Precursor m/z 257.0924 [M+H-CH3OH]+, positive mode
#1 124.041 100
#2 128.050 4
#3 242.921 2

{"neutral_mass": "288.1110", "formula": "C15H16N2O4", "fragments": "124.041 C6H6NO2+", "groups": "ester, amide, methoxy, benzene ring", "smiles": "COC(=O)c1ccccc1CNC(=O)c1nc(C)oc1C", "instrument": "Bruker timsTOF Pro 2", "collision_energy": "40 eV", "ccs": "151.7"}
